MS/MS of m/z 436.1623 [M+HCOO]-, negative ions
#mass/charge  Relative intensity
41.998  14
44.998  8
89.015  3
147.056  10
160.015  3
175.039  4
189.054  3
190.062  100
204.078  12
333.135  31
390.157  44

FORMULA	C21H21N5O3
PRECURSOR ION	C22H22N5O5-
NEUTRAL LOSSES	CH2O2 (formic acid from the adduct) to 390.157
DIAGNOSTIC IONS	41.998 = cyanate
NAME	N-[2-(1H-INDOL-3-YL)ETHYL]-1,3,7-TRIMETHYL-2,4-DIOXO-1H,2H,3H,4H-PYRIDO[2,3-D]PYRIMIDINE-5-CARBOXAMIDE
SMILES	Cc1cc(C(=O)NCCc2c[nH]c3ccccc23)c2c(=O)n(C)c(=O)n(C)c2n1
INSTRUMENT	Orbitrap ID-X, MSn scans merged into one pseudo-MS2
COLLISION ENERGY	NCE 15/20/40/60 merged
